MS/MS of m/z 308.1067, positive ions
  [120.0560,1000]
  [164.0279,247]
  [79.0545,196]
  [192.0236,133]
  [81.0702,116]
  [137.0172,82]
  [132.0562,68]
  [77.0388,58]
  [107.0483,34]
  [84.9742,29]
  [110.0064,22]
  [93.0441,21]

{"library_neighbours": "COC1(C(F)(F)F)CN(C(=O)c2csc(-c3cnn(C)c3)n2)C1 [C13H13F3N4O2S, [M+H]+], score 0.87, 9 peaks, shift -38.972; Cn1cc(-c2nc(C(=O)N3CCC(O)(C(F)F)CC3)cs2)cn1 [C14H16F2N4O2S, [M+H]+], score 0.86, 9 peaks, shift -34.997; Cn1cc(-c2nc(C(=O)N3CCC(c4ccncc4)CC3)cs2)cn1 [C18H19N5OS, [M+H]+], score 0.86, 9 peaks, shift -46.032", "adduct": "[M+H]+", "formula": "C14H17N3O3S", "name": "(oxan-3-yl)methyl 2-(1-methyl-1H-pyrazol-4-yl)-1,3-thiazole-4-carboxylate", "smiles": "Cn1cc(-c2nc(C(=O)OCC3CCCOC3)cs2)cn1", "instrument": "Bruker timsTOF Pro 2", "collision_energy": "60 eV", "ccs": "166.1"}
